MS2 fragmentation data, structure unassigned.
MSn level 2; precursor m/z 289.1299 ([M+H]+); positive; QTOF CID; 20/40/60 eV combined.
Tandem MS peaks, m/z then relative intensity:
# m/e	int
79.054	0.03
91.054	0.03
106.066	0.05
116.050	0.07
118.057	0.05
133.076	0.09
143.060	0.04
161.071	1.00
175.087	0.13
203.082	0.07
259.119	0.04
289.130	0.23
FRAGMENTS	259.119 C13H15N4O2+, 203.082 C11H11N2O2+, 175.087 C10H11N2O+, 161.071 C9H9N2O+, 143.060 C9H7N2+, 133.076 C8H9N2+, 116.050 C8H6N+, 106.066 C7H8N+
FORMULA	C14H16N4O3
RDBE	9
GROUPS	methoxy; nitrile; pyridine
SMILES	COCc1noc(CCc2c(C)[nH]c(=O)c(C#N)c2C)n1
NAME	5-{2-[3-(methoxymethyl)-1,2,4-oxadiazol-5-yl]ethyl}-4,6-dimethyl-2-oxo-1,2-dihydropyridine-3-carbonitrile
